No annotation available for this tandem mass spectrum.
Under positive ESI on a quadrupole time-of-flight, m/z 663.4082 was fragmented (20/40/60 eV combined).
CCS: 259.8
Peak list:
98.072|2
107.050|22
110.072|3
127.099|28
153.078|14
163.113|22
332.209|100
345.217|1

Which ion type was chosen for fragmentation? [2M+H]+
Calc. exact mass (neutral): 331.2008
Which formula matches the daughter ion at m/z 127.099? C5H11N4+
Which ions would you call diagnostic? 107.050 = hydroxybenzyl
Top-ranked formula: C17H25N5O2
How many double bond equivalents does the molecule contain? 8
Putative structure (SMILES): CCn1cnnc1CNC(=O)NCc1ccc(OCC(C)C)cc1
